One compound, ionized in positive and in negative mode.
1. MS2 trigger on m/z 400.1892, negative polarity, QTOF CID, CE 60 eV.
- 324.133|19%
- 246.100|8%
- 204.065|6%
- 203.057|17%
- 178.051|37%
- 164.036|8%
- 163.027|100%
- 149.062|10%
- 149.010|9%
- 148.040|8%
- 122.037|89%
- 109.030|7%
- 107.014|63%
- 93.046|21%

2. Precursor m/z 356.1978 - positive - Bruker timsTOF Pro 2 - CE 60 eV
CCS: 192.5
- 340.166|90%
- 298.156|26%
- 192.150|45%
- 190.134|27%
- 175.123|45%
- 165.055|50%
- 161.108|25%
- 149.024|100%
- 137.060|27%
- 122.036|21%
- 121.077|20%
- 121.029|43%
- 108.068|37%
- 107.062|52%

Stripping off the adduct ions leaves 355.1910 from 400.1892 as [M+HCOO]-, 355.1905 from 356.1978 as [M+H]+.
Q: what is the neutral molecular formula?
C20H25N3O3
MS2 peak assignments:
from the [M+HCOO]- precursor, 324.133 C18H18N3O3-, 203.057 C11H9NO3-, 178.051 C9H8NO3-, 163.027 C8H5NO3-, 93.046 C5H5N2-
Identify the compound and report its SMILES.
COc1ccc(C(=O)NCC2CCN(c3ccncc3)CC2)cc1OC
